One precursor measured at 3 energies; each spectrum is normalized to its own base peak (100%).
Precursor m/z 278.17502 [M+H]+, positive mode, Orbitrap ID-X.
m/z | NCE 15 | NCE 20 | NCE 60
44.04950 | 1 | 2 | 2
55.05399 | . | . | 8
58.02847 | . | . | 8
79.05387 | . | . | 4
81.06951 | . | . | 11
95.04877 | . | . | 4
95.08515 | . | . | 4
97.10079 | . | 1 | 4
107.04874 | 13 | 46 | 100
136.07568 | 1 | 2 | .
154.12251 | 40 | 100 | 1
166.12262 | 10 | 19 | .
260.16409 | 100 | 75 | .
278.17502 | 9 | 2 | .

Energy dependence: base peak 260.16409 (C16H22NO2+) at low CE -> 107.04874 (C7H7O+) at high CE.
FRAGMENTS: 260.16409 C16H22NO2+, 166.12262 C10H16NO+, 154.12251 C9H16NO+, 107.04874 C7H7O+, 81.06951 C6H9+
FORMULA: C16H23NO3
SMILES: CN(Cc1ccc(O)cc1)C(=O)CC1(O)CCCCC1
